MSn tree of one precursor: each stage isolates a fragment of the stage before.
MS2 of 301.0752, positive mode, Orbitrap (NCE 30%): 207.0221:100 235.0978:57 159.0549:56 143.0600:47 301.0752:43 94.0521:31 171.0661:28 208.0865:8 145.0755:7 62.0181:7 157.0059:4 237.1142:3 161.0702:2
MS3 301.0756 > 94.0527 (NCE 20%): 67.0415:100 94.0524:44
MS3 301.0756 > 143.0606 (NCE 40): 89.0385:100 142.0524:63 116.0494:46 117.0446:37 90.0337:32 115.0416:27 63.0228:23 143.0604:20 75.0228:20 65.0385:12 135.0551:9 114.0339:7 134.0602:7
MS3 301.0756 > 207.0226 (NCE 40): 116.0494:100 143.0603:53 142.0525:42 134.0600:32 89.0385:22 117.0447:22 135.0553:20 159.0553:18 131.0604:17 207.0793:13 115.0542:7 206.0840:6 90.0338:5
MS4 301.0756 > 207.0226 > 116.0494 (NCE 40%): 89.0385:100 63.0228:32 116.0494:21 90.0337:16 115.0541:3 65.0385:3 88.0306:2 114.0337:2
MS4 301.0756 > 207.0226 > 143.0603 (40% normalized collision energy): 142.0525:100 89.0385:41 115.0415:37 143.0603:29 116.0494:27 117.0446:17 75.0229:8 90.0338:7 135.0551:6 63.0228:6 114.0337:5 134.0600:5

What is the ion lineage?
C14H13N4O2S+ -(C9H7N2O2S)-> C5H6N2+
C14H13N4O2S+ -(C5H6N2O2S)-> C9H7N2+
C14H13N4O2S+ -(C5H6N2)-> C9H7N2O2S+ -(O2S)-> C9H7N2+
1. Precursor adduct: [M+H]+
2. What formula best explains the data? C14H12N4O2S
3. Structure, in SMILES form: O=S(=O)(Nc1ccccn1)c1ccc(-n2cccn2)cc1
